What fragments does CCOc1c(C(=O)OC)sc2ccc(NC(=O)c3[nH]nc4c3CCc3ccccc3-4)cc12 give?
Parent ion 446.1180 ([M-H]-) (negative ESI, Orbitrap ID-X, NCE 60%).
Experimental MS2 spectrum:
41.9979;25 = CNO-
116.0495;23
162.0004;34
167.0600;65
169.0755;33
189.9953;14
221.0133;100
328.0526;28
358.0623;12
384.0428;40
